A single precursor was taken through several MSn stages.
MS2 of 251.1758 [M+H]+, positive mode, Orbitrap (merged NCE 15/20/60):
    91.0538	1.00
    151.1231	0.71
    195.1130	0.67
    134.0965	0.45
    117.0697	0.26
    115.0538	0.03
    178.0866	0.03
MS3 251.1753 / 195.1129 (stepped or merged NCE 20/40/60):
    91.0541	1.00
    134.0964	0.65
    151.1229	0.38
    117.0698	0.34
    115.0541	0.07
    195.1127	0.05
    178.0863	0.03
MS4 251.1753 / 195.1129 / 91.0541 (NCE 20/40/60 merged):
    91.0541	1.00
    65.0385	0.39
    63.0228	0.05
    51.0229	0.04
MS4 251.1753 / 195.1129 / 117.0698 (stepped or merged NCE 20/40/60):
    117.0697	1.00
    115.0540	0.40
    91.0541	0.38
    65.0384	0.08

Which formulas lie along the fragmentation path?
C14H23N2O2+, minus C4H8 gives C10H15N2O2+, minus C3H8N2O2 gives C7H7+
C14H23N2O2+, minus C4H8 gives C10H15N2O2+, minus CH6N2O2 gives C9H9+
Formula: C14H22N2O2
Class: Benzene and substituted derivatives / Phenethylamines
Smiles: CC(C)(C)OC(=O)NC(CN)Cc1ccccc1
